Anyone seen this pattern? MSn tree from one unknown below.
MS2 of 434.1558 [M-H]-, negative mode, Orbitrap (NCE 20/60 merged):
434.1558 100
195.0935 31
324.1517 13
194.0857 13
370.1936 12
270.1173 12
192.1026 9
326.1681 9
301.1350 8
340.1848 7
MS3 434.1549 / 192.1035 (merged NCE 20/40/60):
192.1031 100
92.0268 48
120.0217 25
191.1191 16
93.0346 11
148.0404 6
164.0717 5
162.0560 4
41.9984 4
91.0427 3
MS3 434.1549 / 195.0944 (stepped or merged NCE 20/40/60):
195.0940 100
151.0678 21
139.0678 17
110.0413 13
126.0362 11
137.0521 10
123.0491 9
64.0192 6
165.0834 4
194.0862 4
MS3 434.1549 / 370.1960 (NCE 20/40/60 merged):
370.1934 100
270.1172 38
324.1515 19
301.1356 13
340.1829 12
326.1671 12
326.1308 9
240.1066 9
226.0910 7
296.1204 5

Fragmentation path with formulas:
C21H25FN3O4S-, minus C11H13NO3S gives C10H12FN2O-
Neutral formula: C21H26FN3O4S
Compound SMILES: CCN(CC)C(=O)c1ccc(S(=O)(=O)Nc2cc(F)cc(N3CCOCC3)c2)cc1
